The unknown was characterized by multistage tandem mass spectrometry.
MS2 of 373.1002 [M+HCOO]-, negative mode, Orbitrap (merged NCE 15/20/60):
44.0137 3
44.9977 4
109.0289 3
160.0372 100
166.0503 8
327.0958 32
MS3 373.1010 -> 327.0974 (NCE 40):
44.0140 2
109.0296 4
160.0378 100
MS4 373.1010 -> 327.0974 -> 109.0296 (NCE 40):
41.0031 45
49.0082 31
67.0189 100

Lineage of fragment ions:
C16H16F3N2O5- -(CH2O2)-> C15H14F3N2O3- -(C9H9F3N2O)-> C6H5O2-
Provide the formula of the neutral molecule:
C15H15F3N2O3
Structure, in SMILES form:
O=C(NCCC(O)c1ccco1)Nc1ccc(C(F)(F)F)cc1
